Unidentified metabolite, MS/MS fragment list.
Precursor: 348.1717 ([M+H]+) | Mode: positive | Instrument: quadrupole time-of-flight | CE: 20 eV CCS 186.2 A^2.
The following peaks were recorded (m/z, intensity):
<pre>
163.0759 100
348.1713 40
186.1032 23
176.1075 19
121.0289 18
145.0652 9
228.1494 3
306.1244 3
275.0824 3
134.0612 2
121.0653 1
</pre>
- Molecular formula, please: C21H21N3O2
- What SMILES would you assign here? CC(C)Oc1ccccc1C(=O)N(C)c1ccc(-c2ccccc2)nn1
